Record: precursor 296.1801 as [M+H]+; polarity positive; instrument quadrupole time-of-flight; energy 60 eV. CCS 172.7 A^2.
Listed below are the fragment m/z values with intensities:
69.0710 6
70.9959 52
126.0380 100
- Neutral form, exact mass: 295.1718
- Empirical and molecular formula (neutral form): C15H25N3OS
- MS2 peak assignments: 126.0380 C6H8NS+; 69.0710 C5H9+
- Canonical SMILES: N(Cc1csc(CC)n1)C(=O)N(CC1CCC1)C(C)C
- Can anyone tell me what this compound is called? 3-(cyclobutylmethyl)-1-[(2-ethyl-1,3-thiazol-4-yl)methyl]-3-(propan-2-yl)urea
